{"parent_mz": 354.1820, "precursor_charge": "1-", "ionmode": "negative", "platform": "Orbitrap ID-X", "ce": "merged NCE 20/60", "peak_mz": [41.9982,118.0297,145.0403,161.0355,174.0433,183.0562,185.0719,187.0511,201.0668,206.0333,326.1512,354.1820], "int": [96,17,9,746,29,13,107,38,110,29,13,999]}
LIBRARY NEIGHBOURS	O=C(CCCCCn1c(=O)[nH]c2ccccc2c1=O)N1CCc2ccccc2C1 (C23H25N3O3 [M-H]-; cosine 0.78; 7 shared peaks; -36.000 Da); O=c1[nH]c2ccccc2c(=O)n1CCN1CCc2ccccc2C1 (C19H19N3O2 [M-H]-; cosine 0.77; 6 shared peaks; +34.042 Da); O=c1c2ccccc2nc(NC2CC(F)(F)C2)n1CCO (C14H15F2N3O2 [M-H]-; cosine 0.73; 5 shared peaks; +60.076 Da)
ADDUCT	[M-H]-
CANDIDATE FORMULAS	C20H25N3O3 (-0.9 ppm), C12H29N5O5S (+0.9 ppm), C20H28ClF2N (+4.1 ppm); 20 CHNOPSFCl formulas within 5 ppm
FORMULA	C20H25N3O3
FRAGMENTS	201.0668 C11H9N2O2-, 185.0719 C11H9N2O-, 161.0355 C8H5N2O2-
DIAGNOSTIC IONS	41.9982 = cyanate
SMILES	O=C(CCCn1c(=O)[nH]c2ccccc2c1=O)NCCC1=CCCCC1
